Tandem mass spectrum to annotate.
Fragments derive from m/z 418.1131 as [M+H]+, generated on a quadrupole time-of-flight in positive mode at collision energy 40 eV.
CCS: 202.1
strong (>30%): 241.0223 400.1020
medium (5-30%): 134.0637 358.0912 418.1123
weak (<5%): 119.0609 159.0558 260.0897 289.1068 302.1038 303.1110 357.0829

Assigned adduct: [M+H]+. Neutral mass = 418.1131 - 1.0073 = 417.1058 Da.
Of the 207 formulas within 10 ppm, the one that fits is C19H14F3N5O3 (+2.3 ppm, RDBE 14).
Can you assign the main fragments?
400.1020 C19H13F3N5O2+, loss of water (H2O)
358.0912 C17H11F3N5O+, loss of C2H4O2
241.0223 C10H4F3N2O2+, loss of C9H11N3O
Product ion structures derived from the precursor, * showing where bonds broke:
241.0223 *C(=O)c1cccc(-c2noc(C(F)(F)F)n2)c1
Taken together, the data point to Cc1ccc(-c2n[nH]c(NC(=O)c3cccc(-c4noc(C(F)(F)F)n4)c3)c2C)o1 (C19H14F3N5O3).
